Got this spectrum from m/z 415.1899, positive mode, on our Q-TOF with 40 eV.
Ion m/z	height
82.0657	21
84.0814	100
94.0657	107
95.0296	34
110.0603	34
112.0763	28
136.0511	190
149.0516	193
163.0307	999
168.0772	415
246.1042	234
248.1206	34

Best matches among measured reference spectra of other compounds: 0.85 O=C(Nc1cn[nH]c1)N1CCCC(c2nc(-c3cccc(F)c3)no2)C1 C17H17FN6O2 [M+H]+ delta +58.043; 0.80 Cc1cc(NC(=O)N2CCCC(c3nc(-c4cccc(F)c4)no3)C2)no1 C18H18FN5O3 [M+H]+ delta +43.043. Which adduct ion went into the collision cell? [M+H]+. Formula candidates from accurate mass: C28H27FS (+2.1 ppm), C19H31Cl2F3N2 (+2.4 ppm), C20H23FN6O3 (+2.6 ppm), C19H30F4O3S (-6.2 ppm); 121 CHNOPSFCl formulas within 10 ppm. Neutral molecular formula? C20H23FN6O3. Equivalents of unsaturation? 12. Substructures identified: methoxy, urea, benzene ring, piperidine, pyrazole, aryl fluoride. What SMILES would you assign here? c1(-c2noc(C3CCCN(C(=O)Nc4cnn(CCOC)c4)C3)n2)cccc(F)c1.
